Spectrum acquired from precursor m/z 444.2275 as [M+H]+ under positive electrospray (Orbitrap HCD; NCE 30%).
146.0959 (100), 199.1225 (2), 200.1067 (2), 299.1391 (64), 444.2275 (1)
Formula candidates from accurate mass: C18H39FN3O2PS2 (-0.7 ppm), C18H35ClFN3O6 (+0.9 ppm), C27H29N3O3 (-1.5 ppm), C13H34N9O4PS (+2.3 ppm), C15H26F5N9O (+4.9 ppm); 59 CHNOPSFCl formulas within 5 ppm. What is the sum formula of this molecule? C27H29N3O3. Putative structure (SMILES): O=C1Nc2ccccc2C1C1CCN(C(=O)C2CC(=O)N(c3ccc4c(c3)CCC4)C2)CC1.
